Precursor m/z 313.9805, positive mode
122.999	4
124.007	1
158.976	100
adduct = [M+H]+
neutral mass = 312.9731
formula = C13H9Cl2NO2S
fragments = 158.976 C7H5Cl2+; 122.999 C7H4Cl+
smiles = O=C(O)c1cccnc1SCc1ccc(Cl)cc1Cl
instrument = Orbitrap ID-X
collision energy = NCE 60%
